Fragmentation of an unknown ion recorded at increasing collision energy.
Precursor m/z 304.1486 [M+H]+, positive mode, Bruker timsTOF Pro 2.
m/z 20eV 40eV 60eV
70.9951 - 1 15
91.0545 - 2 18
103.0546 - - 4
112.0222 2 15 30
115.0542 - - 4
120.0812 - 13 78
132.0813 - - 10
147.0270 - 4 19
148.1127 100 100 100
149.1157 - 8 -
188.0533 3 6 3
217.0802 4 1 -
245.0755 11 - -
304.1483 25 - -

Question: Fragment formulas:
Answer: 245.0755 C13H13N2OS+, 148.1127 C10H14N+, 120.0812 C8H10N+, 112.0222 C5H6NS+, 91.0545 C7H7+
Question: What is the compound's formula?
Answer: C16H21N3OS
Question: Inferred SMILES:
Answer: CCN(C)C(C(=O)NCc1csc(C)n1)c1ccccc1
